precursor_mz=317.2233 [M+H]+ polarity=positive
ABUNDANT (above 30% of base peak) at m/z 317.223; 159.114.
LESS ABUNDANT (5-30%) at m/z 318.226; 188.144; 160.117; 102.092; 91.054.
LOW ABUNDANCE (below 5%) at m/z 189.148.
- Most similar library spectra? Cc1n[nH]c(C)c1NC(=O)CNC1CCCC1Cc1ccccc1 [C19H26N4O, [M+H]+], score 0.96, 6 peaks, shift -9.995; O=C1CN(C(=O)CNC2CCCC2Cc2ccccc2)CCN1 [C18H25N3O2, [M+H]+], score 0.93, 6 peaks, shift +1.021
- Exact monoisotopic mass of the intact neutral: 316.2151
- What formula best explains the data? C19H28N2O2
- Main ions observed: 188.144 C13H18N+; 159.114 C7H15N2O2+; 102.092 C5H12NO+; 91.054 C7H7+
- SMILES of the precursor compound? O=C(CNC1CCCC1Cc1ccccc1)NC1CCOCC1
- Instrument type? Bruker timsTOF Pro 2
- Collision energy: 20 eV
- Collision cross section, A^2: 182.7
